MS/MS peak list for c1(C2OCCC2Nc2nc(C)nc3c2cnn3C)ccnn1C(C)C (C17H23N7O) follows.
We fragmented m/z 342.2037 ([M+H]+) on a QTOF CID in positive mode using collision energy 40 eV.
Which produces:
95.0250 ... 72, 119.0619 ... 31, 137.0719 ... 67,
161.1082 ... 41, 164.0941 ... 62, 179.1190 ... 32,
229.1206 ... 60, 241.1201 ... 47, 253.1205 ... 46,
265.1201 ... 48, 270.1467 ... 39, 282.1472 ... 100
Collision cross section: 184.6
